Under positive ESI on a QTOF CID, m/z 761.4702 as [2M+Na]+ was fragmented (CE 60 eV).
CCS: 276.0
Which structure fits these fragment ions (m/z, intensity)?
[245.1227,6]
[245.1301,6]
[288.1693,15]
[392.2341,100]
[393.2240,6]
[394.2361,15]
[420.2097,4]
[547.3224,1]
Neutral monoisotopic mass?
369.2416
What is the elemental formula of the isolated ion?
C44H62N6NaO4+
Annotate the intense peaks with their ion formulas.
288.1693 C14H23N3NaO2+
m/z 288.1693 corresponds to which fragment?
C14H23N3NaO2+
What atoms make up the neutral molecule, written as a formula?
C22H31N3O2
What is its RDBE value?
9
Which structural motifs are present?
amide; urea; benzene ring; piperidine
What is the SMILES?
O=C(NC1CCC(C(=O)N2CCCCC2)C1)NC1CCC1c1ccccc1
